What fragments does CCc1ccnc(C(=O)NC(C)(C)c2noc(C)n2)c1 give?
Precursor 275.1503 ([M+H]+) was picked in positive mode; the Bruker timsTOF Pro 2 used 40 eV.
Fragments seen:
above 30% of base peak: 106.066 [C7H8N+]
5-30%: 77.039 [C6H5+]	79.055	124.076	134.060 [C8H8NO+]
below 5%: 125.073 [C6H9N2O+]	133.076 [C8H9N2+]
